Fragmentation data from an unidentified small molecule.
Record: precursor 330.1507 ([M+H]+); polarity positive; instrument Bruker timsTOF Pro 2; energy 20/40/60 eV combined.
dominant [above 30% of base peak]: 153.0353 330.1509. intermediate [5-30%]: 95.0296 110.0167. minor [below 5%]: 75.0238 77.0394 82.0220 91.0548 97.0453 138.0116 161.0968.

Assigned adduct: [M+H]+. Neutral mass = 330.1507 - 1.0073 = 329.1434 Da.
Taking C19H20FNO3 from the 44 candidates at 10 ppm (+2.1 ppm error, RDBE 10).
MS2 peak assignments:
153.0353 C8H6FO2+, loss of C11H15NO
138.0116 C7H3FO2+, loss of C12H18NO
110.0167 C6H3FO+, loss of C13H18NO2
97.0453 C6H6F+, loss of C13H15NO3
95.0296 C6H4F+, loss of C13H17NO3
Likely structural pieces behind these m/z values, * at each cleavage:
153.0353 *C(=O)c1cc(F)ccc1OC
138.0116 *Oc1ccc(F)cc1C(*)=O
110.0167 *Oc1ccc(F)cc1*
97.0453 *c1ccc(F)cc1*
The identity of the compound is COc1ccc(F)cc1C(=O)N1CCC(c2ccccc2OC)C1, formula C19H20FNO3.
